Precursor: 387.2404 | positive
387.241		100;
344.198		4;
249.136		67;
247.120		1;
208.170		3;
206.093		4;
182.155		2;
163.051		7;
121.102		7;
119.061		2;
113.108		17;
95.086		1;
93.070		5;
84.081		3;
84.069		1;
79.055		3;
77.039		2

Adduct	[M+H]+
Formula	C21H30N4O3
Fragments	249.136 C12H17N4O2+, 121.102 C9H13+, 113.108 C6H13N2+
Smiles	O=C(CCC1CCCCC1)N1CCN(CCn2c(=O)oc3cccnc32)CC1
Instrument	Bruker timsTOF Pro 2
Collision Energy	stepped 20/40/60 eV
Ccs	205.6
